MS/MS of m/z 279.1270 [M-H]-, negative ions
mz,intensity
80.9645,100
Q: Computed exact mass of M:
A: 280.1344
Q: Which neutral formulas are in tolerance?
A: C15H21ClN2O (+0.1 ppm), C12H24O5S (-0.6 ppm), C14H21N2O2P (+0.8 ppm), C13H17FN4O2 (+2.6 ppm); 8 CHNOPSFCl formulas within 5 ppm
Q: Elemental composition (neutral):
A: C12H24O5S
Q: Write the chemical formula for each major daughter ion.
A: 80.9645 HO3S-
Q: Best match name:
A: Houttuyfonate
Q: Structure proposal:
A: CCCCCCCCCC(=O)CC(O)S(=O)(=O)O
Q: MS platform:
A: Orbitrap ID-X
Q: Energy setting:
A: NCE 60%
